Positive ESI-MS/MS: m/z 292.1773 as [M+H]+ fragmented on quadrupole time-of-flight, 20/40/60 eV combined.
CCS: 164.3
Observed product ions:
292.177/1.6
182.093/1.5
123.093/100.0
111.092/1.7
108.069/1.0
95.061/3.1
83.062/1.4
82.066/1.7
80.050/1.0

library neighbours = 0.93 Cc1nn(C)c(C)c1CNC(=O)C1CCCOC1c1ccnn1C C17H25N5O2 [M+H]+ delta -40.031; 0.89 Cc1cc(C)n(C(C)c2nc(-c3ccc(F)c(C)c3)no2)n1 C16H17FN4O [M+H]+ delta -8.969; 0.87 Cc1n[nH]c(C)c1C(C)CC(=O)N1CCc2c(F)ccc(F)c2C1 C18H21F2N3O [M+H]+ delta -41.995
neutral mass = 291.1695
formula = C14H21N5O2
precursor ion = C14H22N5O2+
smiles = CCc1nn(C)cc1CN1CCOCC1c1nc(C)no1
